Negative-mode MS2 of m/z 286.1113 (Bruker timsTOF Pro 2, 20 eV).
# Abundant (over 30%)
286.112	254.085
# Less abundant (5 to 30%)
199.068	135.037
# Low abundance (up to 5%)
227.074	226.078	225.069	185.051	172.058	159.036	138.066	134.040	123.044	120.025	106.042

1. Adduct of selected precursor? [M-H]-
2. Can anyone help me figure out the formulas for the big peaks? 254.085 C13H9FN5-; 199.068 C12H8FN2-; 185.051 C11H6FN2-; 135.037 C7H4FN2-
3. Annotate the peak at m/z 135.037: C7H4FN2-
4. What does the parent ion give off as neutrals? CH4O (methanol) to 254.085
5. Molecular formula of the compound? C14H14FN5O
6. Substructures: methoxy; aniline nitrogen; nitrile; benzene ring; pyrrolidine; aryl fluoride
7. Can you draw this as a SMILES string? COC1CN(c2cccc(F)c2C#N)CC1c1c[nH]nn1
8. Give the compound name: 2-fluoro-6-[(3S,4S)-3-methoxy-4-(1H-1,2,3-triazol-4-yl)pyrrolidin-1-yl]benzonitrile
